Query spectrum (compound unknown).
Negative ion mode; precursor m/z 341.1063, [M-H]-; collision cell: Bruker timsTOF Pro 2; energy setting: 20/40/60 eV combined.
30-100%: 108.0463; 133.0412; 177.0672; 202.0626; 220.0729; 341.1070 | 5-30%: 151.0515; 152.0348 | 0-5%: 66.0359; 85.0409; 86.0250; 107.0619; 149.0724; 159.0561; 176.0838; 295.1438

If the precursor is [M-H]-, then M = 341.1063 + 1.0073 = 342.1136 Da.
Accurate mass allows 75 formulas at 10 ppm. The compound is C17H15FN4O3 (+2.2 ppm, 12 rings plus double bonds).
MS2 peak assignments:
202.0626 C10H8N3O2-, loss of C7H6FNO
177.0672 C9H9N2O2-, loss of C8H5FN2O
151.0515 C7H7N2O2-, loss of C10H7FN2O
133.0412 C7H5N2O-, loss of C10H9FN2O2
Explained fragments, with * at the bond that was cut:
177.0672 *C(C)NC(=O)c1ccc(C)[nH]c1=O
151.0515 *NC(=O)c1ccc(C)[nH]c1=O
ID: Cc1ccc(C(=O)NC(C)c2nc(-c3cccc(F)c3)no2)c(=O)[nH]1  FORMULA: C17H15FN4O3
